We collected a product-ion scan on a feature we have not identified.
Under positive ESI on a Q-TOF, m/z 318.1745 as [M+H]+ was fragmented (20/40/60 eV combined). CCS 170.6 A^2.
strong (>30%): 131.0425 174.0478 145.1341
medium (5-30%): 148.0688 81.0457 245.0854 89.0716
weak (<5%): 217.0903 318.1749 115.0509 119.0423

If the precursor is [M+H]+, then M = 318.1745 - 1.0073 = 317.1672 Da.
21 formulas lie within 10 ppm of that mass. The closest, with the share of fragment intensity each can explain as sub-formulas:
C14H25FN3O2P +1.2 ppm, 100%
C13H21F2N5O2 +2.8 ppm, 100%
C12H23N5O5 -8.5 ppm, 68%
C18H21F2N3 -9.9 ppm, 77%
Coverage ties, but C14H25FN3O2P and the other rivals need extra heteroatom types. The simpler C13H21F2N5O2 is right (+2.8 ppm; RDBE 5).
Which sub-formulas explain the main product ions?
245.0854 C9H11F2N4O2+, loss of C4H11N
217.0903 C8H11F2N4O+, loss of C5H11NO
174.0478 C6H6F2N3O+, loss of C7H16N2O
148.0688 C5H8F2N3+, loss of C8H14N2O2
145.1341 C7H17N2O+, loss of C6H5F2N3O
131.0425 C5H5F2N2+, loss of C8H17N3O2
115.0509 C4H7N2O2+, loss of C9H15F2N3
89.0716 C3H9N2O+, loss of C10H13F2N3O
Substructure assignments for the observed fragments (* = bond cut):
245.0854 *C(=O)C(C)NC(=O)NCc1nccn1C(F)F
217.0903 *C(C)NC(=O)NCc1nccn1C(F)F
174.0478 *C(=O)NCc1nccn1C(F)F
148.0688 *NCc1nccn1C(F)F
The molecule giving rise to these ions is CC(NC(=O)NCc1nccn1C(F)F)C(=O)NC(C)(C)C (C13H21F2N5O2).
